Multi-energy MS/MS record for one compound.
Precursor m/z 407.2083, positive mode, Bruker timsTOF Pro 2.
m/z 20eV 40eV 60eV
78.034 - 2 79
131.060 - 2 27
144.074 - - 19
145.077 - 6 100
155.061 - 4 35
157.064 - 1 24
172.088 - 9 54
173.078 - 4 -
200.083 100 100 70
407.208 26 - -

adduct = [M+H]+
fragments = 200.083 C11H10N3O+; 172.088 C10H10N3+; 157.064 C11H9O+; 155.061 C10H7N2+; 78.034 C5H4N+
formula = C23H26N4O3
smiles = c1cccnc1-n1ncc(C(=O)N2CC(Cc3cc(OC)cc(OC)c3)C2)c1CC
name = 2-(4-{3-[(3,5-dimethoxyphenyl)methyl]azetidine-1-carbonyl}-5-ethyl-1H-pyrazol-1-yl)pyridine
